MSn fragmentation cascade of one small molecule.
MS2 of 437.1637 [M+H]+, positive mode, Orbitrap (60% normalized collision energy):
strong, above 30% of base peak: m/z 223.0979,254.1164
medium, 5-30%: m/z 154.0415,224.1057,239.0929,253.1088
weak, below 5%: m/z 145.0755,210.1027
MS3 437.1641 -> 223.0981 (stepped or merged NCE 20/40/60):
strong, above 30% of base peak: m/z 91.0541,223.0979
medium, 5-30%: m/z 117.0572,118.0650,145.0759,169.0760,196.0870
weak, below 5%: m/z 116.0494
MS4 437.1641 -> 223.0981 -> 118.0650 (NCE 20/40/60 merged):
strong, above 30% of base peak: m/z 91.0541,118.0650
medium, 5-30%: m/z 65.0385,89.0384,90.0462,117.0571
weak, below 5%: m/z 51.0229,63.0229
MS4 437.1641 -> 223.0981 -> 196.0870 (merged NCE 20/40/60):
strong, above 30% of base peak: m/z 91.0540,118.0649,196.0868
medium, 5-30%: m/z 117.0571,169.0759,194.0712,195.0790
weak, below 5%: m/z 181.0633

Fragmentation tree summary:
C23H25N4O3S+ -(C10H14O3S)-> C13H11N4+ -(CHN)-> C12H10N3+
FORMULA: C23H24N4O3S
SMILES: COc1ccc2nc(-c3ccc(C)c(NS(=O)(=O)c4cc(C)c(C)cc4C)c3)cn2n1
